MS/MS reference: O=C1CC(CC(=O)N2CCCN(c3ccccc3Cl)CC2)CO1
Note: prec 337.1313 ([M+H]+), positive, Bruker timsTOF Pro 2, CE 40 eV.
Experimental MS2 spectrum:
Tall, above 30% of base peak: 140.027 [C7H7ClN+],154.043 [C8H9ClN+],166.043 [C9H9ClN+],168.058 [C9H11ClN+],170.082 [C8H12NO3+],184.097 [C9H14NO3+],209.085 [C11H14ClN2+],337.132 [C17H22ClN2O3+]
